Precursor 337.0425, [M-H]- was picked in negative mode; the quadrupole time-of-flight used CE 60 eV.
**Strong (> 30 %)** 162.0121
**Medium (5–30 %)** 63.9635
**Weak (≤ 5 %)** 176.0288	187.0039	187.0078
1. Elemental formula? C15H15ClN2O3S
2. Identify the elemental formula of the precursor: C15H14ClN2O3S-
3. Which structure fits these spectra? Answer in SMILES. c1cc(Cl)cc2nccc(C(=O)NC3CS(=O)(=O)C3(C)C)c12
4. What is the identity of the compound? 7-chloro-N-[(3S)-2,2-dimethyl-1,1-dioxo-1lambda6-thietan-3-yl]quinoline-4-carboxamide
